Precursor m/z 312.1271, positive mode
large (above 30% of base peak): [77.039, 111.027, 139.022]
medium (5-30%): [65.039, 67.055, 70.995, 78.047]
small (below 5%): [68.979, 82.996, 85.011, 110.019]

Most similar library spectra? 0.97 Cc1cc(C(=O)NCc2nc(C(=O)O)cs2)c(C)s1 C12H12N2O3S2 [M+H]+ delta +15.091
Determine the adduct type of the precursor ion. [M+H]+
Calculate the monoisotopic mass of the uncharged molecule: 311.1191
Proposed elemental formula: C15H21NO4S
Formula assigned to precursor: C15H22NO4S+
Molecule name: 3-[1-(2,5-dimethylthiophen-3-yl)-N-[(oxolan-2-yl)methyl]formamido]propanoic acid
Identify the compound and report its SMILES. Cc1cc(C(=O)N(CCC(=O)O)CC2CCCO2)c(C)s1
Instrument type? Bruker timsTOF Pro 2
Collision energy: 60 eV
Collision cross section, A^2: 243.8
